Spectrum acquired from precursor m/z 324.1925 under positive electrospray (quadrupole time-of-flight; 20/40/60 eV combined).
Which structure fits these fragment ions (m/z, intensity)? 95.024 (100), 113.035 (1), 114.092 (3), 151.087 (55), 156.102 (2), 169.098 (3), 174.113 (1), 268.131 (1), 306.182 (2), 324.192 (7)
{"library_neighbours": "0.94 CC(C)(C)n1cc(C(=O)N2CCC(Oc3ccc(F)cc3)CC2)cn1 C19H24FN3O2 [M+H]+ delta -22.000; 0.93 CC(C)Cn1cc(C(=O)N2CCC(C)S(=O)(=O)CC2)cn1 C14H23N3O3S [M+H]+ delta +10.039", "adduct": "[M+H]+", "neutral_mass": "323.1845", "formula": "C16H25N3O4", "precursor_ion": "C16H26N3O4+", "smiles": "CC(C)(C)n1cc(C(=O)N(CCC(=O)O)C2CCOCC2)cn1"}
